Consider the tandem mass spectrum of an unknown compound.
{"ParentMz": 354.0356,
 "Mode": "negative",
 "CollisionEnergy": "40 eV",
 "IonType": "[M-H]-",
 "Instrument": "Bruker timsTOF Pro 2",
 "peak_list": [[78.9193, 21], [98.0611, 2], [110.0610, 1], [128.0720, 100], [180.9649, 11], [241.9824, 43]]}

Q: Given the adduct [M-H]-, what is the neutral mass? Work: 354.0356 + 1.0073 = 355.0429 Da.
Allowing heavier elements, C15H18BrNO4 fits at +2.7 ppm (RDBE 7).
Taking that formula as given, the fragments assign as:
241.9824 C9H9BrNO2-, loss of C6H8O2
180.9649 C8H6Br-, loss of C7H11NO4
128.0720 C6H10NO2-, loss of C9H7BrO2
78.9193 Br-, loss of C15H17NO4; bromide
Best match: O=C(O)CC(NC(=O)CC1CCCO1)c1ccc(Br)cc1 [C15H18BrNO4]
